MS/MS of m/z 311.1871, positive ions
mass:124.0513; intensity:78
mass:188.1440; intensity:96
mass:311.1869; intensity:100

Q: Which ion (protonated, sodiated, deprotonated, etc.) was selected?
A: [M+H]+
Q: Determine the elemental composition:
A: C18H22N4O
Q: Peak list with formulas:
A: 188.1440 C13H18N+; 124.0513 C5H6N3O+
Q: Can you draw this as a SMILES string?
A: Cn1nccc1NC(=O)N1CC(c2ccccc2)C2(CCC2)C1
Q: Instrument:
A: Bruker timsTOF Pro 2
Q: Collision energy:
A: 20 eV
Q: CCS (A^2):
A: 182.4
